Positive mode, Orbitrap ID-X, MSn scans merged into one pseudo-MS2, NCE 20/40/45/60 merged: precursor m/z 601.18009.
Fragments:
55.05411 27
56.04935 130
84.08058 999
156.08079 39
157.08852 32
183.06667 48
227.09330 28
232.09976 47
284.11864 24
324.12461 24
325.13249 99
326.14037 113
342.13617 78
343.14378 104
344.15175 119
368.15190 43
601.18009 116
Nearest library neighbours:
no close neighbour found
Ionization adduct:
[M+H]+
Possible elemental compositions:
C31H29ClN6O3S (+3.0 ppm), C14H32ClF6N10O3PS (+3.0 ppm), C24H36F3N2O6PS2 (+3.9 ppm), C29H28F4N6S2 (-4.1 ppm); 440 CHNOPSFCl formulas within 5 ppm
Formula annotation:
C31H29ClN6O3S
Exercise: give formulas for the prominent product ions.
326.14037 C20H16N5+; 84.08058 C5H10N+; 56.04935 C3H6N+
List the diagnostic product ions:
84.08058 = tetrahydropyridinium (piperidine type)
Index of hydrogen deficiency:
20
Functional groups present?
secondary amine; aniline nitrogen; sulfonamide; benzene ring; pyridine; piperidine; pyrimidine
Propose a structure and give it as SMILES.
Cc1ccc2c(NS(=O)(=O)c3ccccc3Cl)cccc2c1Oc1ncccc1-c1ccnc(NC2CCCNC2)n1
Exam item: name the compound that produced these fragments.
Kira8
